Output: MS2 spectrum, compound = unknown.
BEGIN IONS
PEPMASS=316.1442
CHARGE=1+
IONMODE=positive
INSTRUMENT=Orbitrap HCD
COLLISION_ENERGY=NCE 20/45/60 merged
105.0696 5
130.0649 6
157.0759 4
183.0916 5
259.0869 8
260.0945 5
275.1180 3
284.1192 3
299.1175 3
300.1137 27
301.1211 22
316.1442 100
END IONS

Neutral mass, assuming [M+H]+: 316.1442 - 1.0073 = 315.1369 Da.
Only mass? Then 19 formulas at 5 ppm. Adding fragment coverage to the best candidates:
C10H15F2N9O +0.5 ppm, 100%
C20H17N3O -0.8 ppm, 100%
C9H22FN5O4S -2.3 ppm, 88%
Candidate C20H17N3O preferred (-0.8 ppm, RDBE 14); candidates such as C10H15F2N9O achieve the same coverage only with more heteroatom kinds.
Diagnostic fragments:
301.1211 C19H15N3O+, loss of a methyl radical (CH3)
300.1137 C19H14N3O+, loss of CH4
299.1175 C20H15N2O+, loss of ammonia (H3N)
284.1192 C19H14N3+, loss of methanol (CH4O)
Record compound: 7-(2-methoxyphenyl)-2-methyl-3-phenylpyrazolo[1,5-a]pyrimidine [C20H17N3O] COc1ccccc1-c1ccnc2c(-c3ccccc3)c(C)nn12
